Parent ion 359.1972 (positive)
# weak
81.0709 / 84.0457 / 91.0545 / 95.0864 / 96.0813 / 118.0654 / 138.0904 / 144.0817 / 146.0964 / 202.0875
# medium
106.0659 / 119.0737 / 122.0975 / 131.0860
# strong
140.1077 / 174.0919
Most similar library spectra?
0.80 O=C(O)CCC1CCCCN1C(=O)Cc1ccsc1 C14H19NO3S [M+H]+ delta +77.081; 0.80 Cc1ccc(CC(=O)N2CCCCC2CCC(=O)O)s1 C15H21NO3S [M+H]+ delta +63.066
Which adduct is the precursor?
[M+H]+
Based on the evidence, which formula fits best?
C20H26N2O4
Determine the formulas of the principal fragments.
174.0919 C11H12NO+, 140.1077 C8H14NO+, 106.0659 C7H8N+
Compound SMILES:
O=C(O)CCC1CCCCN1C(=O)Cc1ccc(N2CCCC2=O)cc1
Name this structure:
3-(1-{2-[4-(2-oxopyrrolidin-1-yl)phenyl]acetyl}piperidin-2-yl)propanoic acid
Instrument:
Bruker timsTOF Pro 2
Energy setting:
60 eV
CCS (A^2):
185.9
